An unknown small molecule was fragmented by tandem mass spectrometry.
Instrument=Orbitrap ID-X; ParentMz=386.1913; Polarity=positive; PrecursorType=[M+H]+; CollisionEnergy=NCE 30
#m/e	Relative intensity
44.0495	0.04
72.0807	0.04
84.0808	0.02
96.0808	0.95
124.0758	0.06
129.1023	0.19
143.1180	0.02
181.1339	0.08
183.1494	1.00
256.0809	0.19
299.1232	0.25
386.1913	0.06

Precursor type [M+H]+; M(neutral) = 386.1913 - 1.0073 = 385.1840 Da.
Filtering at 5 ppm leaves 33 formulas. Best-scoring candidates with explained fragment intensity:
C11H28N7O6P +0.4 ppm, 100%
C16H22F3N7O +0.6 ppm, 100%
C17H27N3O7 -2.3 ppm, 100%
Same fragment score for C16H22F3N7O and C17H27N3O7; reported formula C16H22F3N7O (error +0.6 ppm, RDBE 8).
Peak-by-peak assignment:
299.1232 C12H14F3N6+, loss of C4H9NO
256.0809 C10H9F3N5+, loss of C6H14N2O
183.1494 C10H19N2O+, loss of C6H4F3N5
181.1339 C10H17N2O+, loss of C6H6F3N5
129.1023 C6H13N2O+, loss of C10H10F3N5
124.0758 C7H10NO+, loss of C9H13F3N6
96.0808 C6H10N+, loss of C10H13F3N6O
72.0807 C4H10N+, loss of C12H13F3N6O
44.0495 C2H6N+, loss of C14H17F3N6O
Fragment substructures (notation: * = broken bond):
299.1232 *CN1CCC(Nc2cc(C(F)(F)F)nc3ncnn23)CC1
183.1494 *C1CCN(CC(=O)NCCC)CC1
181.1339 *C1CCN(CC(=O)NCCC)CC1
124.0758 *C(=O)CN1CCC(*)CC1
ID: CCCNC(=O)CN1CCC(Nc2cc(C(F)(F)F)nc3ncnn23)CC1  FORMULA: C16H22F3N7O
